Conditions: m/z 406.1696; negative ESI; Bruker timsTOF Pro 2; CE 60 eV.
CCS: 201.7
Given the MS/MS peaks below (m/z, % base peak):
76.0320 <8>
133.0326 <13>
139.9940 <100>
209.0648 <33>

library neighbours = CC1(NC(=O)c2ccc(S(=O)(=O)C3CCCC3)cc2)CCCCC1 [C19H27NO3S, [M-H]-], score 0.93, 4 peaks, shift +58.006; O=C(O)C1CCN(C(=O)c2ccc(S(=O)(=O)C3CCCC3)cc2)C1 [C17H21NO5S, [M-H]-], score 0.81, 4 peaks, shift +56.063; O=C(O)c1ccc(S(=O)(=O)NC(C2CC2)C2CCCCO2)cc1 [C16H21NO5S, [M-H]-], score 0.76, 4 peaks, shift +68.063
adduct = [M+HCOO]-
formula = C20H27NO3S
fragments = 209.0648 C11H13O2S-; 139.9940 C6H4O2S-; 133.0326 C5H9O2S-
groups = amide; sulfone; benzene ring
name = 4-(cyclopentanesulfonyl)-N-[(1-cyclopropylcyclobutyl)methyl]benzamide
smiles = O=C(NCC1(C2CC2)CCC1)c1ccc(S(=O)(=O)C2CCCC2)cc1
